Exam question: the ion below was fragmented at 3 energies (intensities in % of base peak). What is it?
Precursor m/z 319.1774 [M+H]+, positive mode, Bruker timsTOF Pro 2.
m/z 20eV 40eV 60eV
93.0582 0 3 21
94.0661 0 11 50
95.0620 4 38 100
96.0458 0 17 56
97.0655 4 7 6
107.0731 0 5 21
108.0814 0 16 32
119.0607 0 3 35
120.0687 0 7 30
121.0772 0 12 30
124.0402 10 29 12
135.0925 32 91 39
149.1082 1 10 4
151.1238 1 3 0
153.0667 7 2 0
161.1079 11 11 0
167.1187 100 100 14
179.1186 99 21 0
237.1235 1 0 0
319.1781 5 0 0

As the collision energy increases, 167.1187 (C9H15N2O+) gives way to 95.0620 (C5H7N2+) as the dominant ion.
What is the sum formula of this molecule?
C16H22N4O3
Give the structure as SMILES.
Cc1nc(C)c(C(=O)NCC2CCCOC2c2cnn(C)c2)o1
